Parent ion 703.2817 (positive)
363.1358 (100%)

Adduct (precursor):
[2M+Na]+
State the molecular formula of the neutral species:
C16H24N2O4S
What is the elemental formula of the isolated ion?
C32H48N4NaO8S2+
Which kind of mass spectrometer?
Bruker timsTOF Pro 2
CE:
20 eV
CCS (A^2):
260.0
